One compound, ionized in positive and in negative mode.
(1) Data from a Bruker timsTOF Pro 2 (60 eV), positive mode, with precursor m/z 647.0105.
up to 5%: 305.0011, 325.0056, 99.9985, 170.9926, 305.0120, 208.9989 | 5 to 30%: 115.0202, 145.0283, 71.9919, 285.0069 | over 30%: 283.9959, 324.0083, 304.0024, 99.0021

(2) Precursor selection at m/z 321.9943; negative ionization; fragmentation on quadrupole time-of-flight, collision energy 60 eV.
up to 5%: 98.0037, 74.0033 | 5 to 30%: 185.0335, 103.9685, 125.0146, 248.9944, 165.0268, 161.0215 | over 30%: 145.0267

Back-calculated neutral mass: 323.0016 from 647.0105 as [2M+H]+, 323.0016 from 321.9943 as [M-H]-.
formula: C10H8F3N3O2S2
fragments: from the [2M+H]+ precursor, 324.0083 C10H9F3N3O2S2+, 283.9959 C10H7FN3O2S2+
smiles: C(F)(F)(F)c1ccccc1S(=O)(=O)Nc1nnc(C)s1
